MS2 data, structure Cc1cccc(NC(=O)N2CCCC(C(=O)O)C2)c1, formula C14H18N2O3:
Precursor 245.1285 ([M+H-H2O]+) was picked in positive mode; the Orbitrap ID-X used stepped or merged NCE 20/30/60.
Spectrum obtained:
55.054 : 111 [C4H7+]
56.049 : 336 [C3H6N+]
84.080 : 999 [C5H10N+]
91.054 : 174 [C7H7+]
97.007 : 154
112.075 : 526 [C6H10NO+]
202.122 : 224 [C13H16NO+]
217.133 : 123 [C13H17N2O+]
245.128 : 327 [C14H17N2O2+]
